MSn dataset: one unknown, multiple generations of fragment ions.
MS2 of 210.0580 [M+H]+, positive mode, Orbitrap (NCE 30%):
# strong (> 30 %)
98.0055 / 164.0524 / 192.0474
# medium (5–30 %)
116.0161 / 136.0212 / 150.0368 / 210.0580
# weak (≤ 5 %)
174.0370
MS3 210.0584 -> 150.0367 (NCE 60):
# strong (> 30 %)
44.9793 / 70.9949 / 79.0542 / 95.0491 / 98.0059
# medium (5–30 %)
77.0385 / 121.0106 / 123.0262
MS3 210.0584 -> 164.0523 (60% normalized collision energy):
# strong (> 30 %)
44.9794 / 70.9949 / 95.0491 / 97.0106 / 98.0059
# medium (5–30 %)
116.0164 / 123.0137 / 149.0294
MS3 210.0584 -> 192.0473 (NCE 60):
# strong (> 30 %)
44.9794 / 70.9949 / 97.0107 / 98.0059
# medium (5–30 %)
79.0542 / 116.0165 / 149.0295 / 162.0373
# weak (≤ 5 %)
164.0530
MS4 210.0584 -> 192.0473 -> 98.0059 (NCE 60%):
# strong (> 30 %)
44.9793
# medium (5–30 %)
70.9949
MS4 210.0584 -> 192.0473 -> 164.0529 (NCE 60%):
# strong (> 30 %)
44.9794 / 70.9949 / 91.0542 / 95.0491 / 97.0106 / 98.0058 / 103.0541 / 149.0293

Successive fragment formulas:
C10H12NO2S+ -(C2H4O2)-> C8H8NS+
C10H12NO2S+ -(CH2O2)-> C9H10NS+
C10H12NO2S+ -(H2O)-> C10H10NOS+ -(C6H6O)-> C4H4NS+
C10H12NO2S+ -(H2O)-> C10H10NOS+ -(CO)-> C9H10NS+
1. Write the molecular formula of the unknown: C10H11NO2S
2. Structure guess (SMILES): O=C(O)C1C2CCC1(c1cscn1)C2
